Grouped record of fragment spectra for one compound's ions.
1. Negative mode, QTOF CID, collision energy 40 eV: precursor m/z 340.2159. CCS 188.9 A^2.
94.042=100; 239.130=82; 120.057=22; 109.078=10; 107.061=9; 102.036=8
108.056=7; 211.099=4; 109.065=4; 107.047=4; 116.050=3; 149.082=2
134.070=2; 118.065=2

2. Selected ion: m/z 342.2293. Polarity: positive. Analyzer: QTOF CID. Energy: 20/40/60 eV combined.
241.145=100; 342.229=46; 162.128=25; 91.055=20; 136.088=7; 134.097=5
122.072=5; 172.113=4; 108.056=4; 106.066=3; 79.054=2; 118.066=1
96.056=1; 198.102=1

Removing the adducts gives 341.2232 from 340.2159 as [M-H]-; 341.2220 from 342.2293 as [M+H]+.
Formula: C19H27N5O
What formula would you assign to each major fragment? from the [M+H]+ precursor, 241.145 C14H17N4+, 162.128 C11H16N+, 136.088 C7H10N3+, 134.097 C9H12N+, 91.055 C7H7+
Structure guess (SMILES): C1CC(c2nnc[nH]2)CCN1C(C(=O)N(CC)CC)c1ccccc1
